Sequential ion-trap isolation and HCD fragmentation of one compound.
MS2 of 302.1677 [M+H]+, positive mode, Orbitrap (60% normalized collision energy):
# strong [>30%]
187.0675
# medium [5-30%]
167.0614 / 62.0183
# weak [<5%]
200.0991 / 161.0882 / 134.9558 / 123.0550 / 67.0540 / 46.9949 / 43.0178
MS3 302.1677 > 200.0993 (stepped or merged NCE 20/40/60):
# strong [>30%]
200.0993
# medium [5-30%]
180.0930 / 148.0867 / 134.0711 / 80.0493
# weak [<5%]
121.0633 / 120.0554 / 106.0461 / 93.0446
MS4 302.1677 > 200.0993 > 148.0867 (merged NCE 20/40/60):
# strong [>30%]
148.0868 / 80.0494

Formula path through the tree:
C14H22F2N3O2+ -(C5H10O2)-> C9H12F2N3+ -(CH2F2)-> C8H10N3+
Predicted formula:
C14H21F2N3O2
Give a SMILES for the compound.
O=C(c1c(C)nn(CC(F)F)c1C)N(C)C1CCCOC1
